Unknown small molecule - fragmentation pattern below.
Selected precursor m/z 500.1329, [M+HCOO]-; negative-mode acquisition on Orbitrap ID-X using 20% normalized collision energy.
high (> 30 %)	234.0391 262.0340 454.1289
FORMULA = C20H26FN3O4S2
SMILES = CS(=O)(=O)NCC1CCCCN1C(=O)C1CSC2(c3ccc(F)cc3)CCC(=O)N12
